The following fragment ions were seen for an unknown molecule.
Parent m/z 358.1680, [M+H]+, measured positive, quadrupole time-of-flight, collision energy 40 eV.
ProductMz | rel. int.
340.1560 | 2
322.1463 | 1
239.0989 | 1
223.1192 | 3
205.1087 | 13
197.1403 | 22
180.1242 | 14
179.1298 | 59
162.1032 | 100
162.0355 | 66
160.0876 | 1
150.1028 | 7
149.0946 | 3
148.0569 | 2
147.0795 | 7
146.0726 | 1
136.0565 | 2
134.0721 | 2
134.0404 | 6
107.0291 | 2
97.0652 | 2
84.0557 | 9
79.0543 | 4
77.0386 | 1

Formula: C18H20FN5O2
Smiles: Cn1cnnc1C1CC(O)C(CNC(=O)c2cc3c(F)cccc3[nH]2)C1
